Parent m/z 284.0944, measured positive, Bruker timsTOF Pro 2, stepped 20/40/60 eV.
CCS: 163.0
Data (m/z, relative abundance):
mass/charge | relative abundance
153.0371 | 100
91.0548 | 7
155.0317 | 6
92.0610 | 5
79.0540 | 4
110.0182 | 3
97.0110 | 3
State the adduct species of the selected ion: [M+H]+
Give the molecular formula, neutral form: C13H17NO4S
Structure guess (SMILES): CCc1cc(C(=O)N2CCOCC2C(=O)O)sc1C
